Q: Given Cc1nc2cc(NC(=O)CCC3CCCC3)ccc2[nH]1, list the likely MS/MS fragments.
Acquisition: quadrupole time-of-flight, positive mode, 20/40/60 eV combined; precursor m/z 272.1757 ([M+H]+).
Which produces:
80.050|108(C5H6N+)  107.061|99  120.068|49  131.061|36(C8H7N2+)  133.064|56  146.074|36  147.080|181  148.088|405(C8H10N3+)  188.082|56(C10H10N3O+)  272.176|999(C16H22N3O+)
